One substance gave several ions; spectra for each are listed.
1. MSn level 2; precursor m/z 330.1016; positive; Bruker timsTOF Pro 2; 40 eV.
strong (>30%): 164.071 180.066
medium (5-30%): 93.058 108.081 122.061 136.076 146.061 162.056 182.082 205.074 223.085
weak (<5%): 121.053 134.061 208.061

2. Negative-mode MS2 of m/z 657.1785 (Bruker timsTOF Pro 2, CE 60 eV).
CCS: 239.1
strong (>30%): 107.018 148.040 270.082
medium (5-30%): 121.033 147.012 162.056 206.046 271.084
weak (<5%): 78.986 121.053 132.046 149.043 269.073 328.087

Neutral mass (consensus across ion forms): 329.0943 from 330.1016 as [M+H]+, 329.0929 from 657.1785 as [2M-H]-
Question: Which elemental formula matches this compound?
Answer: C14H19NO6S
Question: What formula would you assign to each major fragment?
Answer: from the [M+H]+ precursor, 182.082 C9H12NO3+; 180.066 C9H10NO3+; 164.071 C9H10NO2+; 146.061 C9H8NO+; 122.061 C7H8NO+
Question: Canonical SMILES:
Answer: Cc1cc(OCC(=O)O)ccc1NC(=O)CS(=O)(=O)C(C)C
